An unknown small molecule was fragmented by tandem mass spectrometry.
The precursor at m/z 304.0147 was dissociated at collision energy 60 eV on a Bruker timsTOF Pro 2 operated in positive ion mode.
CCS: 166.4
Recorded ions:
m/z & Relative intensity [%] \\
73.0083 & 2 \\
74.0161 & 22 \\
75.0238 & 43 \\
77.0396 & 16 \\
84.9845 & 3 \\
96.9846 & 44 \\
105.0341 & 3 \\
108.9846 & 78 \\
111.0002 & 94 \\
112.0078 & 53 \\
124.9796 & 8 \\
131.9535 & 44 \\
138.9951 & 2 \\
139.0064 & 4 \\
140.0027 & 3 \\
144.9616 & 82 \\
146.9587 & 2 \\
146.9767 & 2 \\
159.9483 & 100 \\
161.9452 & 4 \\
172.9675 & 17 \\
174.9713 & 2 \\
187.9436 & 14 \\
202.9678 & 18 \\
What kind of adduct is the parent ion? [M+H]+
Neutral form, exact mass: 303.0065
Parent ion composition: C12H12Cl2NO4+
Identify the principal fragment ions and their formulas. 159.9483 C6H2Cl2O+; 144.9616 C6H3Cl2+; 111.0002 C6H4Cl+
m/z 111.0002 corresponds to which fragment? C6H4Cl+
Neutral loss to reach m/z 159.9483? C6H10NO3
Do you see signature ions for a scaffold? 105.0341 = benzoyl, 77.0396 = phenyl
What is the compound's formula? C12H11Cl2NO4
Rings/DBs: 7
Which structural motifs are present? carboxylic acid, amide, methoxy, benzene ring, aryl chloride
Proposed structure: COc1c(Cl)cc(C(=O)NC2(C(=O)O)CC2)cc1Cl
